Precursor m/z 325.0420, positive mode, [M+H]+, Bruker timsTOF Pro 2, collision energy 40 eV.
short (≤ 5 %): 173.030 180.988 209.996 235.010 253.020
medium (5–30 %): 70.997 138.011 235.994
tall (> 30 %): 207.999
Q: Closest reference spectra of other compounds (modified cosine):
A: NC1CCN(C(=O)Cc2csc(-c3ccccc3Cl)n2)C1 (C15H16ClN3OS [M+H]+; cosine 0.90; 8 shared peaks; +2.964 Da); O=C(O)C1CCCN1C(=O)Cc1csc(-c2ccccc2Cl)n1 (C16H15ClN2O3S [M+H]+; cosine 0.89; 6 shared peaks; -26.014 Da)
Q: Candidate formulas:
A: C8H17FO8S2 (-0.5 ppm), C14H13ClN2O3S (+3.6 ppm), C7H12F3N2O7P (+4.0 ppm); 114 CHNOPSFCl formulas within 10 ppm
Q: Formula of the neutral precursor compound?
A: C14H13ClN2O3S
Q: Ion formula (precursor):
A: C14H14ClN2O3S+
Q: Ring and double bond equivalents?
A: 9
Q: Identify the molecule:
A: 3-{2-[2-(2-chlorophenyl)-1,3-thiazol-4-yl]acetamido}propanoic acid
Q: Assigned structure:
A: O=C(O)CCNC(=O)Cc1csc(-c2ccccc2Cl)n1
